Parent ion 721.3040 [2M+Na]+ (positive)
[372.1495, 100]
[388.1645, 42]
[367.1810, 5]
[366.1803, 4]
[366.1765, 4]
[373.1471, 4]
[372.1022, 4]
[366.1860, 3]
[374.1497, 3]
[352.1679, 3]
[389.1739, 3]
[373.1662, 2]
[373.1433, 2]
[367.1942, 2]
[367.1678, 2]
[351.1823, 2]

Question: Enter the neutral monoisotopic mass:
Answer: 349.1572
Question: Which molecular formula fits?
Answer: C16H23N5O2S
Question: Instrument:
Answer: Bruker timsTOF Pro 2
Question: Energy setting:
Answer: 20 eV
Question: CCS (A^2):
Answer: 275.6
